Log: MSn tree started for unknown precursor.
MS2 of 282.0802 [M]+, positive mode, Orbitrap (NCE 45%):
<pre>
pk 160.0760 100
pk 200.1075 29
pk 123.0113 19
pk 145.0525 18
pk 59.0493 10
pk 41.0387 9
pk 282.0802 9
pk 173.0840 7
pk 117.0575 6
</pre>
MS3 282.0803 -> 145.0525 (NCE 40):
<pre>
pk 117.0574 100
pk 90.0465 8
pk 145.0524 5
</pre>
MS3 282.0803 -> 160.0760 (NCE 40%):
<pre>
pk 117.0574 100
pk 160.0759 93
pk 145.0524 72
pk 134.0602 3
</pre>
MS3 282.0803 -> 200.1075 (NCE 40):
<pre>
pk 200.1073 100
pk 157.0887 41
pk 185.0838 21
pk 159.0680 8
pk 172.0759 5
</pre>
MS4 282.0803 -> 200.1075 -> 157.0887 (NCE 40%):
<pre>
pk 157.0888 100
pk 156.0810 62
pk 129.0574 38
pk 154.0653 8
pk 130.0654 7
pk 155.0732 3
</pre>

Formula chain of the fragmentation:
C13H16NO4S+ -(C4H9O3S)-> C9H7NO+
C13H16NO4S+ -(C3H6O3S)-> C10H10NO+
C13H16NO4S+ -(H2O3S)-> C13H14NO+ -(C2H3O)-> C11H11N+
Q: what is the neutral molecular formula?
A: C13H16NO4S+
Q: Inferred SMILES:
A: COc1ccc2c(ccc[n+]2CCCS(=O)(=O)O)c1
